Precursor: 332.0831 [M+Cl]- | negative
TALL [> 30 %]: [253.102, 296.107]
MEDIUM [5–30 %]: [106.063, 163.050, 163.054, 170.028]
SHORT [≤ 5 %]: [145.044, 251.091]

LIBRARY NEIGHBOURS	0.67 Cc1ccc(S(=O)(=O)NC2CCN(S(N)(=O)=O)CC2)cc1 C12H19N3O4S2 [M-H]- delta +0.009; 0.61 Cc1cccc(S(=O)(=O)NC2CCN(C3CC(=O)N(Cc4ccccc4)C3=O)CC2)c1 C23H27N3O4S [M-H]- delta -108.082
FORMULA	C13H19N3O3S
FRAGMENTS	296.107 C13H18N3O3S-; 253.102 C12H17N2O2S-; 170.028 C7H8NO2S-
SMILES	c1cc(S(=O)(=O)NC2CCCNC2)cc(C(N)=O)c1C
INSTRUMENT	Bruker timsTOF Pro 2
COLLISION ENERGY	40 eV
CCS	171.4
